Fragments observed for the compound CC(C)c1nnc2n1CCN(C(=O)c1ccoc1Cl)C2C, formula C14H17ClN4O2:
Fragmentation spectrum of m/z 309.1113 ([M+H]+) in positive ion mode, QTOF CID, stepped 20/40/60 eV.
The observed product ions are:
mass/charge,Int.
309.112,1.000
138.103,0.648
128.974,0.571
122.072,0.251
123.079,0.196
165.114,0.100
96.056,0.084
CCS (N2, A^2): 168.8
